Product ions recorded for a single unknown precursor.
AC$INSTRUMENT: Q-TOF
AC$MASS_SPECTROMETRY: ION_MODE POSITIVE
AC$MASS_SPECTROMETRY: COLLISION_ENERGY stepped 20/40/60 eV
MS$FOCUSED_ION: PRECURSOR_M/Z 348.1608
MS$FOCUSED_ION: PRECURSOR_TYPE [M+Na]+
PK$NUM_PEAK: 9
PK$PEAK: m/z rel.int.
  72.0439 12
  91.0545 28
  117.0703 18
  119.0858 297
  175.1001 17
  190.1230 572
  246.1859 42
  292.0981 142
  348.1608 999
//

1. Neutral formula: C17H27NO3S
2. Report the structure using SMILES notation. Cc1ccc(C(C)C(=O)N(CCS(C)(=O)=O)C(C)(C)C)cc1
